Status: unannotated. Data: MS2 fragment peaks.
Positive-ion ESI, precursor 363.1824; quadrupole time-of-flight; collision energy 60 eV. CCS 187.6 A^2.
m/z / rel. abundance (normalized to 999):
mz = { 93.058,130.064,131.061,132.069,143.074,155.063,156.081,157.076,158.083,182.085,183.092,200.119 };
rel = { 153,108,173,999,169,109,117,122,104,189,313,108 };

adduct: [M+H]+
formula: C21H22N4O2
smiles: COc1ccccc1CNC(=O)Nc1c2c(nn1-c1ccccc1)CCC2
